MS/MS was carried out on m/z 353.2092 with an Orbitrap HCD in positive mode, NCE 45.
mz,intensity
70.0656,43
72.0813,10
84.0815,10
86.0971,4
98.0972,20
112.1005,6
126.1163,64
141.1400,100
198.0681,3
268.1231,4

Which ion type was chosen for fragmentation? [M+H]+. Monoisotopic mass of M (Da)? 352.2012. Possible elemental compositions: C17H33ClO5 (+0.8 ppm), C18H37ClS2 (-1.7 ppm), C19H24N6O (+2.2 ppm); 20 CHNOPSFCl formulas within 5 ppm. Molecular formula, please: C19H24N6O. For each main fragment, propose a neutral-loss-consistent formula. 141.1400 C8H17N2+, 126.1163 C7H14N2+, 98.0972 C6H12N+, 84.0815 C5H10N+, 70.0656 C4H8N+. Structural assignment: CCN1CCN(Cc2nc3c(cnn3-c3ccccc3)c(=O)[nH]2)CC1C.
